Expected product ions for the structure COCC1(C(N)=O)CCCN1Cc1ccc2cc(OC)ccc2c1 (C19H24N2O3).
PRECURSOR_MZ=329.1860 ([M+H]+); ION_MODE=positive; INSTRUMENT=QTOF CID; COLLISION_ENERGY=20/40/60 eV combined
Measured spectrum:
+++ (above 30% of base peak) at m/z 171.081.
++ (5-30%) at m/z 128.063 / 156.058.
